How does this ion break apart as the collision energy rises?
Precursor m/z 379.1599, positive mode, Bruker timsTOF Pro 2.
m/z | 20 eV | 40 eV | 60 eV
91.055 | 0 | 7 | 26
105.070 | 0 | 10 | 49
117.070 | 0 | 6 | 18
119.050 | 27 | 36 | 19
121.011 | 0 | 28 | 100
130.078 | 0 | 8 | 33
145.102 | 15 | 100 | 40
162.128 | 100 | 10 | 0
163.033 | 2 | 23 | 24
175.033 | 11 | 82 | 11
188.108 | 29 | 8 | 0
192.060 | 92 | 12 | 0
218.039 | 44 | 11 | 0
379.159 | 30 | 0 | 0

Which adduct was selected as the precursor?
[M+H]+
Key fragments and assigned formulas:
218.039 C10H8N3OS+, 192.060 C9H10N3S+, 188.108 C12H14NO+, 175.033 C9H7N2S+, 163.033 C8H7N2S+, 162.128 C11H16N+, 145.102 C11H13+, 130.078 C10H10+
Neutral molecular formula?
C21H22N4OS
What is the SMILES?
Cc1cccc(C2CCCN2C(=O)NCc2nnc(-c3ccccc3)s2)c1
